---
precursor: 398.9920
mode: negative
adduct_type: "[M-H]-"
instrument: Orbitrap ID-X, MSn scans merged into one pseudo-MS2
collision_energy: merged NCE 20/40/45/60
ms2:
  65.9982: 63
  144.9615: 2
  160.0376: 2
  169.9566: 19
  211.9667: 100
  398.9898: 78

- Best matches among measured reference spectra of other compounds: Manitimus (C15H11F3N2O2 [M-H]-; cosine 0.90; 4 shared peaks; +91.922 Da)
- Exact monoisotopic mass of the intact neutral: 399.9993
- Formula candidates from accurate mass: C17H9Cl2F3N2O2 (-0.1 ppm), C10H3ClF2N10O4 (-0.6 ppm), C9H15ClF2N2O7S2 (+3.9 ppm), C11H12ClF2N4O4PS (+4.8 ppm); 123 CHNOPSFCl formulas within 5 ppm
- Deduce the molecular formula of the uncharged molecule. C17H9Cl2F3N2O2
- Key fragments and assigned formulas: 211.9667 C9H4Cl2NO-; 65.9982 C3NO-
- What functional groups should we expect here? amide, nitrile, benzene ring, trifluoromethyl, aryl chloride
- Compound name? TPC2-A1-N
- Identify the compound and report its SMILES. N#CC(C(=O)Nc1ccc(C(F)(F)F)cc1)=C(O)c1cc(Cl)cc(Cl)c1
